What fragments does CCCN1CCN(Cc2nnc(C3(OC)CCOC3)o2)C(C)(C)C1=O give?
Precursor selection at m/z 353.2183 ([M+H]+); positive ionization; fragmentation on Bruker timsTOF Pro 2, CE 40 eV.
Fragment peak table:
{"x": [183.150,155.155,154.124,140.132,98.097,84.081],
 "I": [16.9,100.0,7.6,3.0,11.1,6.0]}
CCS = 191.6
